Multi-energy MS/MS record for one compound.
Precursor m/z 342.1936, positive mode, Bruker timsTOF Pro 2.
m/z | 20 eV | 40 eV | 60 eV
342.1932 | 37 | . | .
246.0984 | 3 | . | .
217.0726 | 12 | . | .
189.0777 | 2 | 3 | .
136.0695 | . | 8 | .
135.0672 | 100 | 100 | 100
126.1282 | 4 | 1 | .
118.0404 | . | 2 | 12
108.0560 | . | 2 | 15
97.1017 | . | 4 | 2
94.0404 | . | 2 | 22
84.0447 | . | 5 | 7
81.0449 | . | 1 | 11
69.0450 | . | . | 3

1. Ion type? [M+H]+
2. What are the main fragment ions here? 217.0726 C10H9N4O2+; 135.0672 C6H7N4+; 118.0404 C6H4N3+; 81.0449 C4H5N2+
3. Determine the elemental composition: C18H23N5O2
4. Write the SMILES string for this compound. O=C(Nc1ccnc2ccnn12)C1CC(=O)N(C2CCCCCC2)C1
